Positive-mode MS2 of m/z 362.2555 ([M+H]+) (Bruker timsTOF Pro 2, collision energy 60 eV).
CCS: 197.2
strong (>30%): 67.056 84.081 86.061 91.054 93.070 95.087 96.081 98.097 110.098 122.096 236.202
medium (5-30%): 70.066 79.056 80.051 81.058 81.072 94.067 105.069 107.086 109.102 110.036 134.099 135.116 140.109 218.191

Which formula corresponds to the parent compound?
C19H31N5O2
Elucidated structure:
NC(=O)c1ncn(C2CCN(CC3CCC4(CCCCC4)O3)CC2)c1N
Compound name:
5-amino-1-[1-({1-oxaspiro[4.5]decan-2-yl}methyl)piperidin-4-yl]-1H-imidazole-4-carboxamide
